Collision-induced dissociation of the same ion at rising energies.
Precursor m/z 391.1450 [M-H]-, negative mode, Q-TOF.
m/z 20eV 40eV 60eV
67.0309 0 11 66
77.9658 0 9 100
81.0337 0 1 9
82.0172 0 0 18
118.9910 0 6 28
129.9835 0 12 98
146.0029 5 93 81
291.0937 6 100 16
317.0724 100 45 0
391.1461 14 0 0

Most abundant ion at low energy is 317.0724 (C14H13N4O3S-); at high energy it is 77.9658 (NO2S-).
- Major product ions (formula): 317.0724 C14H13N4O3S-, 291.0937 C13H15N4O2S-, 146.0029 C3H4N3O2S-, 129.9835 C3H2N2O2S-, 77.9658 NO2S-, 67.0309 C3H3N2-
- Which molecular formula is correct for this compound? C18H24N4O4S
- SMILES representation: CC(C)(C)OC(=O)NCc1ccc2c(c1)CCC2NS(=O)(=O)c1cn[nH]c1
- Which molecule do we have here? tert-butyl N-{[1-(1H-pyrazole-4-sulfonamido)-2,3-dihydro-1H-inden-5-yl]methyl}carbamate
